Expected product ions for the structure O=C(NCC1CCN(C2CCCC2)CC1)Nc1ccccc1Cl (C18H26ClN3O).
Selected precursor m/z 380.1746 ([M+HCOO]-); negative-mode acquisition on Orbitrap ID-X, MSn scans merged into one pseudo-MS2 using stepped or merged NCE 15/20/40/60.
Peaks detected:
(44.9976,38)
(90.0346,11)
(126.0110,100)
(334.1672,28)
